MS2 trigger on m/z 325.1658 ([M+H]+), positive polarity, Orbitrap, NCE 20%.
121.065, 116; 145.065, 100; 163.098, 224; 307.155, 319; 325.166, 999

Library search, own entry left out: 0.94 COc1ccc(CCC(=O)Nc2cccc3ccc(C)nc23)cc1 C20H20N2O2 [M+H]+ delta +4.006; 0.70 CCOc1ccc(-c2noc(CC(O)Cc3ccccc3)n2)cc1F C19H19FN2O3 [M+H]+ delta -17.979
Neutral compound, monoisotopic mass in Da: 324.1586
Identify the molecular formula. C18H20N4O2
Can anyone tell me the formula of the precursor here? C18H21N4O2+
Give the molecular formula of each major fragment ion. 307.155 C18H19N4O+, 163.098 C8H11N4+, 145.065 C10H9O+, 121.065 C8H9O+
SMILES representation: O(C)c1ccc(CCC(=O)Nc2cccn3nc(CC)nc23)cc1
Name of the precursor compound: N-{2-ETHYL-[1,2,4]TRIAZOLO[1,5-A]PYRIDIN-8-YL}-3-(4-METHOXYPHENYL)PROPANAMIDE
